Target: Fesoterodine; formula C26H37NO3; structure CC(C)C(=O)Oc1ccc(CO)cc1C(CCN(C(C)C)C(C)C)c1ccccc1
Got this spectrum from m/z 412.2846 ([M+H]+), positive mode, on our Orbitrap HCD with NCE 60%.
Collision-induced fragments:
**over 30%** 223.1121 [C16H15O+], 195.0806 [C14H11O+]
**5 to 30%** 91.0540 [C7H7+], 222.1281, 213.0913 [C14H13O2+], 167.0856 [C13H11+], 43.0541 [C3H7+], 41.0385 [C3H5+], 145.0647 [C10H9O+], 72.0805 [C4H10N+], 133.0647 [C9H9O+], 205.1016 [C16H13+], 117.0697 [C9H9+], 105.0333 [C7H5O+], 137.0595, 264.1751 [C19H22N+], 107.0489 [C7H7O+]
**up to 5%** 163.0756 [C10H11O2+], 165.0703 [C13H9+], 183.0807 [C13H11O+]
